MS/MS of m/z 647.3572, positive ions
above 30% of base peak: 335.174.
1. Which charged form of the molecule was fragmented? [2M+Na]+
2. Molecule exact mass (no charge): 312.1838
3. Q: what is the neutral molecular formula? C19H24N2O2
4. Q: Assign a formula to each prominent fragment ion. 335.174 C19H24N2NaO2+
5. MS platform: Bruker timsTOF Pro 2
6. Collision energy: 60 eV
7. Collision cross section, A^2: 261.4
